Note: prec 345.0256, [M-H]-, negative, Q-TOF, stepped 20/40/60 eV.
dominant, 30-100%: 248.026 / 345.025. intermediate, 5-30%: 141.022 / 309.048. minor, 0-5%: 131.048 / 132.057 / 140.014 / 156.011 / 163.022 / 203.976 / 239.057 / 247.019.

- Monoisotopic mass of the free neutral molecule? 346.0325
- Proposed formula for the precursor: C12H14ClN4O2S2-
- Fragment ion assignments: 309.048 C12H13N4O2S2-; 248.026 C8H11ClN3O2S-; 141.022 C6H6ClN2-
- What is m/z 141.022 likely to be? C6H6ClN2-
- Which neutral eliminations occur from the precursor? ClH (hydrogen chloride) to 309.048
- Write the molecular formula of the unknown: C12H15ClN4O2S2
- Hydrogen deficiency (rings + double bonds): 7
- Contained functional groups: aniline nitrogen; sulfonamide; pyridine; thiazole; aryl chloride
- Structure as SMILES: CCNc1ncc(S(=O)(=O)N(C)Cc2cscn2)cc1Cl
